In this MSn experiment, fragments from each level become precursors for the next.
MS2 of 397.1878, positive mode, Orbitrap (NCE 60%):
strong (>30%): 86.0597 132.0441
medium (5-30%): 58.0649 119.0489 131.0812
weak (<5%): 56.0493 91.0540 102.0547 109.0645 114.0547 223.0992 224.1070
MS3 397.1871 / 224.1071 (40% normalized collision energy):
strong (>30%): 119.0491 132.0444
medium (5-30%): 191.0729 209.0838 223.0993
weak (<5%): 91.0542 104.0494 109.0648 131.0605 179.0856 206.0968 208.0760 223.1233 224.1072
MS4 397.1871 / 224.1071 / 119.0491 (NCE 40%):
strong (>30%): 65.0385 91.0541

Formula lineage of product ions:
C21H25N4O4+, minus C6H11N3O3 gives C15H14NO+, minus C7H7N gives C8H7O+
Question: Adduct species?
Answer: [M+H]+
Question: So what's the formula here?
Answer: C21H24N4O4
Question: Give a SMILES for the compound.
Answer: Cc1ccc(C(=O)Nc2cccc(CNC(=O)N3CCOC(C(N)=O)C3)c2)cc1
